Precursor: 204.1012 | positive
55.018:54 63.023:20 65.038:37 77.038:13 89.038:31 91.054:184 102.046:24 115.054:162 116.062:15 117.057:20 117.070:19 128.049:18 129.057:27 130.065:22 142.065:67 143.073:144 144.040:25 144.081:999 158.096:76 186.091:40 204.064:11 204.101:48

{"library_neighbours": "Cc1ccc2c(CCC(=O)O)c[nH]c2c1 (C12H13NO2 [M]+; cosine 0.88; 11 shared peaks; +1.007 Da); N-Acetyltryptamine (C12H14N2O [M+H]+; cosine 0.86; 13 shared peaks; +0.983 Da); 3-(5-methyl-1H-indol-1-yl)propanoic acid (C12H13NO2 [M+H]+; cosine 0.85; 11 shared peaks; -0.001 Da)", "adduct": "[M+H]+", "formula": "C12H13NO2", "neutral_losses": "C2H4O2 (acetic acid) to 144.081", "diagnostic_ions": "130.065 = indolylmethyl (quinolinium)", "smiles": "Cc1cccc2c(CCC(=O)O)c[nH]c12", "instrument": "Orbitrap ID-X, MSn scans merged into one pseudo-MS2", "collision_energy": "stepped or merged NCE 20/30/40/60"}
